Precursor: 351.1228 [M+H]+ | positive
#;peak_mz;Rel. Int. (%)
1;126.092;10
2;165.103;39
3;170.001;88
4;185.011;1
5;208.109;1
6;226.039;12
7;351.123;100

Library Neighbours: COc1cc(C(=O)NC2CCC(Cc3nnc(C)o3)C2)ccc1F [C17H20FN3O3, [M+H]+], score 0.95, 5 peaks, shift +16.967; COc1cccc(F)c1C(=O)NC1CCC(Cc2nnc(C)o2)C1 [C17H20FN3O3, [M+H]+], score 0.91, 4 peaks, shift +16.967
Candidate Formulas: C16H19ClN4O3 (+2.7 ppm), C22H19FOS (+4.2 ppm), C9H13F3N10O2 (-5.7 ppm), C12H25Cl2FN2O4 (-5.8 ppm); 101 CHNOPSFCl formulas within 10 ppm
Formula: C16H19ClN4O3
Fragments: 170.001 C7H5ClNO2+; 165.103 C9H13N2O+; 126.092 C7H12NO+
Smiles: COc1ncc(C(=O)NC2CCC(Cc3nnc(C)o3)C2)cc1Cl
Name: 5-chloro-6-methoxy-N-[(1S,3R)-3-[(5-methyl-1,3,4-oxadiazol-2-yl)methyl]cyclopentyl]pyridine-3-carboxamide
Instrument: Bruker timsTOF Pro 2
Collision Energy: 20 eV
Ccs: 183.2
